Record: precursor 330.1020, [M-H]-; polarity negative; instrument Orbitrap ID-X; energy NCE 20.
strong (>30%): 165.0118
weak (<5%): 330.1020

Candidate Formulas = C8H20ClFN7O2P (+1.2 ppm), C17H18ClN3O2 (+1.6 ppm), C15H17N5O2S (-3.1 ppm), C9H16F3N5O5 (-3.3 ppm); 26 CHNOPSFCl formulas within 5 ppm
Formula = C15H17N5O2S
Rdbe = 10
Smiles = CCn1nccc1C(=O)NCCn1c(C)nc2sccc2c1=O
